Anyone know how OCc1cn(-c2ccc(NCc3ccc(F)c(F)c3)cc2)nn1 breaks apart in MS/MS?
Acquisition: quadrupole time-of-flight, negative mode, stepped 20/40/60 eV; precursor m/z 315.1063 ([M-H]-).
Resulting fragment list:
+++, above 30% of base peak: 113.0211 [C6H3F2-], 173.0722, 93.0146 [C6H2F-]. ++, 5-30%: 130.0553, 257.0900, 255.0721, 143.0616 [C9H7N2-], 119.0608, 73.0080 [C6H-], 255.0791, 146.0608. +, below 5%: 220.0611, 248.0798, 269.0957.
Collision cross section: 176.8
